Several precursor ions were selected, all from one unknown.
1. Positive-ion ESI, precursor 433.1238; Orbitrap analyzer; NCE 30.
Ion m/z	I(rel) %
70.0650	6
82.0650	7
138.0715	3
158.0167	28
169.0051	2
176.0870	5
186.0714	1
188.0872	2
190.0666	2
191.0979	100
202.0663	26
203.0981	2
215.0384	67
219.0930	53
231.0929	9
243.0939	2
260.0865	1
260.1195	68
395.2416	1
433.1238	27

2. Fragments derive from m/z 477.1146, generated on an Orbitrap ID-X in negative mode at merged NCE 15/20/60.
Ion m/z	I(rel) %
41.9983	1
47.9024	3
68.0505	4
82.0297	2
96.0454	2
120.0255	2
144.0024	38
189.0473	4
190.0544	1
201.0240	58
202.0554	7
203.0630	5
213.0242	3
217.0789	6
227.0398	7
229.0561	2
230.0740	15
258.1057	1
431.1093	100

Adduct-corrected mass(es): 432.1165 from 433.1238 as [M+H]+; 432.1164 from 477.1146 as [M+HCOO]-.
Formula	C21H19ClF2N4O2
Fragments	from the [M+H]+ precursor, 260.1195 C14H15FN3O+, 219.0930 C12H12FN2O+, 215.0384 C9H9ClFN2O+, 191.0979 C11H12FN2+, 158.0167 C7H6ClFN+
Smiles	c1(F)cccc(C2=NC3(CCN(CC(=O)Nc4ccc(F)c(Cl)c4)CC3)NC2=O)c1
